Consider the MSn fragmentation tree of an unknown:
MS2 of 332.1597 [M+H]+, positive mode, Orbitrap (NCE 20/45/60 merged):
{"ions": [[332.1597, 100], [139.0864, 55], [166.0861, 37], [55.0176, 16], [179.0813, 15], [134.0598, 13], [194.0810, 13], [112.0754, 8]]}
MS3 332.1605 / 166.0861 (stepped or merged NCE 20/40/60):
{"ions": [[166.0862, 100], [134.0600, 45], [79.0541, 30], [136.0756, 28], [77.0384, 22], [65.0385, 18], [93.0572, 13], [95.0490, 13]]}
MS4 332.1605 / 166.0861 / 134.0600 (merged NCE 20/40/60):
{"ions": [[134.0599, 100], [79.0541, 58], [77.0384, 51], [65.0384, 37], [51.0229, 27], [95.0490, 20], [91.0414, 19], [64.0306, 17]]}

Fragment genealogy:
C17H22N3O4+, minus C8H10N2O2 gives C9H12NO2+, minus CH4O gives C8H8NO+
Q: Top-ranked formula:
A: C17H21N3O4
Q: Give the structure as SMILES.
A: COc1cc(NC(=O)Cn2cnc(C(C)C)cc2=O)cc(OC)c1
